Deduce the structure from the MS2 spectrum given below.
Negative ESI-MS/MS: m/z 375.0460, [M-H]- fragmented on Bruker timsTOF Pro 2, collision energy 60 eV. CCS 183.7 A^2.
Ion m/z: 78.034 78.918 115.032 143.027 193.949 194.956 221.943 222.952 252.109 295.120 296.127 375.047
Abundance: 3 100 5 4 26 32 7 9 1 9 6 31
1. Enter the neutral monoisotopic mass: 376.0535
2. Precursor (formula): C16H16BrN4O2-
3. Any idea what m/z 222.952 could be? C8H4BrN2O-
4. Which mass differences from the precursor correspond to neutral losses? BrH (hydrogen bromide) to 295.120
5. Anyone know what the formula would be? C16H17BrN4O2
6. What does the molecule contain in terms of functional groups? amide, lactam, pyridine, piperidine, aryl bromide
7. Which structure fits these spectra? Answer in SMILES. O=C1CC2(CCN(C(=O)c3c[nH]c4ncc(Br)cc34)CC2)CN1
8. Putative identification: 8-{5-bromo-1H-pyrrolo[2,3-b]pyridine-3-carbonyl}-2,8-diazaspiro[4.5]decan-3-one
